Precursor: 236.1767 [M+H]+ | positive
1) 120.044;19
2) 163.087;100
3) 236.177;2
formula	C13H21N3O
groups	amide; tertiary amine; aniline nitrogen; benzene ring
name	Procainamide
smiles	CCN(CC)CCNC(=O)c1ccc(N)cc1
instrument	Orbitrap ID-X
collision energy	NCE 30
